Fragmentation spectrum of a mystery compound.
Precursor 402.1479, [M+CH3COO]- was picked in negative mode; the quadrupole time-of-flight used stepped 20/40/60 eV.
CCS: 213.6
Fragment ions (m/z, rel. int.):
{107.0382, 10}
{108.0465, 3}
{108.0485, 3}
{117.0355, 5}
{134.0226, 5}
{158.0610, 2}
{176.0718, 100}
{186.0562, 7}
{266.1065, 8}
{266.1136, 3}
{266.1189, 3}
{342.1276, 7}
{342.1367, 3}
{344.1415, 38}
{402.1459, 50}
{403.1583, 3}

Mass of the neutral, [M+CH3COO]- basis: 402.1479 - 59.0139 = 343.1340 Da
Elemental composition C18H21N3O2S (-4.1 ppm, RDBE 10), picked from 59 formulas within 10 ppm.
Peak-by-peak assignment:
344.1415 C18H22N3O2S-, loss of C2H2O2
342.1276 C18H20N3O2S-, loss of acetic acid from the adduct (C2H4O2)
186.0562 C11H8NO2-, loss of C9H16N2O2S
176.0718 C10H10NO2-, loss of C10H14N2O2S
117.0355 C8H5O-, loss of C12H19N3O3S
Substructures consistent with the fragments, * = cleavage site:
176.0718 *Cc1c(C(=O)N*)oc2ccccc12
117.0355 *c1oc2ccccc2c1*
The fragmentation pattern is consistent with c12ccccc1oc(C(=O)NC(C)c1nc(C)cs1)c2CN(C)C, formula C18H21N3O2S.
WARNING: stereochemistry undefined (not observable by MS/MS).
